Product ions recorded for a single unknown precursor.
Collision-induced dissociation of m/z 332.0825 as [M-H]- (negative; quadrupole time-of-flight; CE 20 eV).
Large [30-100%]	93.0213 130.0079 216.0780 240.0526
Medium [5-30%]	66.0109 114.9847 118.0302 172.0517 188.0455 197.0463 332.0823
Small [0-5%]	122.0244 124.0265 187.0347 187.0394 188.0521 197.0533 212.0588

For [M-H]- the neutral molecule weighs 332.0825 + 1.0073 = 333.0898.
Accurate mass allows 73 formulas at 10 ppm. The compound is C14H15N5O3S (+0.6 ppm, 10 rings plus double bonds).
The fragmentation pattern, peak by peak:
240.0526 C11H6N5O2-, loss of C3H8OS
212.0588 C10H6N5O-, loss of C4H8O2S
130.0079 C3H4N3OS-, loss of C11H10N2O2
66.0109 C2N3-, loss of C12H14N2O3S
Q: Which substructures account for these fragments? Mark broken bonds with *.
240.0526 *Oc1ccc(-c2noc(Cn3cnnc3*)n2)cc1
130.0079 *n1cnnc1S(C)=O
66.0109 *c1nncn1*
We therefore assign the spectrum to CCOc1ccc(-c2noc(Cn3cnnc3S(C)=O)n2)cc1, a compound of formula C14H15N5O3S.
